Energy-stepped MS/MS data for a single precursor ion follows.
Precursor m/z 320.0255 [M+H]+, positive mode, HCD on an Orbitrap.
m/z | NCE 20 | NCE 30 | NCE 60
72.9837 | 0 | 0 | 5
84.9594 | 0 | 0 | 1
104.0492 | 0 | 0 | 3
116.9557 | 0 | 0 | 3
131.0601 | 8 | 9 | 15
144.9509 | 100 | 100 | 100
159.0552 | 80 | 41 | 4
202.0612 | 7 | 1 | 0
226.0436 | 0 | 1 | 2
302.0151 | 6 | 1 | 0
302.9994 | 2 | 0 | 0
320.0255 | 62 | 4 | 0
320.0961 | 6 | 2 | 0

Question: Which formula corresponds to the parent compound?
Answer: C14H10ClN3O2S
Question: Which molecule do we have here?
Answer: 5-chloro-N-{[3-(furan-3-yl)pyrazin-2-yl]methyl}thiophene-2-carboxamide
Question: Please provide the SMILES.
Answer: O=C(NCc1nccnc1-c1ccoc1)c1ccc(Cl)s1
